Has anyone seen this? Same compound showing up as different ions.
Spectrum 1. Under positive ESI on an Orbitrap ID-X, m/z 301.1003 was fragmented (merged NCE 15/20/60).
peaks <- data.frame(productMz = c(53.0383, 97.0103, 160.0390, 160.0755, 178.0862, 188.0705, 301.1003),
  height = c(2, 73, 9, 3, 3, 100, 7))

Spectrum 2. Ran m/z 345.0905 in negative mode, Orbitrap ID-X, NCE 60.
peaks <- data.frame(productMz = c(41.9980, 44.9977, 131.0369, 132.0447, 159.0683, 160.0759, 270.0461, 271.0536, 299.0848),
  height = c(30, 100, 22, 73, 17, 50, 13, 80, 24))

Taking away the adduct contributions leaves 300.0930 from 301.1003 as [M+H]+; 300.0923 from 345.0905 as [M+HCOO]-.
formula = C16H16N2O2S
fragments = from the [M+HCOO]- precursor, 299.0848 C16H15N2O2S-; 271.0536 C14H11N2O2S-; 160.0759 C10H10NO-; 132.0447 C8H6NO-; 41.9980 CNO-
smiles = CCN1C(=O)Cc2cc(C(=O)NCc3cccs3)ccc21
name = 1-ETHYL-2-OXO-N-[(THIOPHEN-2-YL)METHYL]-2,3-DIHYDRO-1H-INDOLE-5-CARBOXAMIDE
